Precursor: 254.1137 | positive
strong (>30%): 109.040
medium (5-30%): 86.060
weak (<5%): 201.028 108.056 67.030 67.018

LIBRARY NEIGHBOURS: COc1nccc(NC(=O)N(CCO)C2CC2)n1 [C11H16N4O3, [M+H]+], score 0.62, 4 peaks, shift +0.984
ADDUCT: [M+H]+
FORMULA: C11H15N3O4
SMILES: C1COCC(CC(=O)O)N1C(=O)c1cc(C)[nH]n1
INSTRUMENT: Bruker timsTOF Pro 2
COLLISION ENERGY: 60 eV
CCS: 152.5
